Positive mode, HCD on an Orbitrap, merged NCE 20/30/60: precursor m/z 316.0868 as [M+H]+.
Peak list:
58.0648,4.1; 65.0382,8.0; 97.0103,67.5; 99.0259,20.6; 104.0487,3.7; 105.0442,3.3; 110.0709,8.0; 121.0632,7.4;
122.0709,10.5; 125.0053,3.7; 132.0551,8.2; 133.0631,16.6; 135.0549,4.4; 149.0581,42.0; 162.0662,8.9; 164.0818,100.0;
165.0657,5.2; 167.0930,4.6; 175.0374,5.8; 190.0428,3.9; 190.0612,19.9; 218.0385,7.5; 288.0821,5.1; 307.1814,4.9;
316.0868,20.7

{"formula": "C14H13N5O2S", "smiles": "COc1cc(NC(=O)Cc2cccs2)cc(-n2cnnn2)c1", "name": "N-[3-methoxy-5-(1H-tetraazol-1-yl)phenyl]-2-(2-thienyl)acetamide"}
